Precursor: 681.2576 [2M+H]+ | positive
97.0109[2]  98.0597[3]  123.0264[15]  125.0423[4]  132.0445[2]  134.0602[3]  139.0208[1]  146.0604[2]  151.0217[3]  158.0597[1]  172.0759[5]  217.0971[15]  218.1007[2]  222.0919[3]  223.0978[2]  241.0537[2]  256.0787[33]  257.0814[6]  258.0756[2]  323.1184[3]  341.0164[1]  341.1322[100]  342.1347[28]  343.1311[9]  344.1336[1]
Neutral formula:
C19H20N2O2S
Can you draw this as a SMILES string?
O=C(Nc1cccc(CN2CCCC2=O)c1)c1sccc1C1CC1
Instrument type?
Bruker timsTOF Pro 2
Energy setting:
stepped 20/40/60 eV
Collision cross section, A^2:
239.2
